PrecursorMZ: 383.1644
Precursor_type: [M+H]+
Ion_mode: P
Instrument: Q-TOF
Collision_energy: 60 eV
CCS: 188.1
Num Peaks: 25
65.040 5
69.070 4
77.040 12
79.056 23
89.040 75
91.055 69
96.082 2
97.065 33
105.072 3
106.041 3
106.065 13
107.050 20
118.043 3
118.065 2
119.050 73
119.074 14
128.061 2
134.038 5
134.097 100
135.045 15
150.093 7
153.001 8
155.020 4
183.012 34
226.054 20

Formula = C18H26N2O5S
Smiles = CCNS(=O)(=O)c1ccc(C)c(C(=O)N2CCOC3(CCCOC3)C2)c1
